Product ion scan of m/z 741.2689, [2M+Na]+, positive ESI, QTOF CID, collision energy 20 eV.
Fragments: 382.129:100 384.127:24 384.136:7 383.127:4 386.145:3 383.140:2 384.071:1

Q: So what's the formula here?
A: C19H22ClN3O2
